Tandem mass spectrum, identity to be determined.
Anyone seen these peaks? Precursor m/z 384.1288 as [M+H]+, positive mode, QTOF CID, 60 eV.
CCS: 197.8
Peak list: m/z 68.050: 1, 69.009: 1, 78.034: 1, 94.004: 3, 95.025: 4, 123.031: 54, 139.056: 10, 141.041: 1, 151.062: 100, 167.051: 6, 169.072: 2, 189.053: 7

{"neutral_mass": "383.1205", "precursor_ion": "C16H17F3N5O3+", "fragments": "189.053 C9H8F3O+, 151.062 C6H7N4O+, 123.031 C4H3N4O+", "formula": "C16H16F3N5O3", "rdbe": "10", "groups": "ester; amide; methoxy; aniline nitrogen; benzene ring; trifluoromethyl", "name": "methyl 4-[2,2,2-trifluoro-1-({4H,5H,6H,7H-[1,2,4]triazolo[1,5-a]pyrimidin-2-yl}formamido)ethyl]benzoate", "smiles": "COC(=O)c1ccc(C(NC(=O)c2nc3n(n2)CCCN3)C(F)(F)F)cc1"}
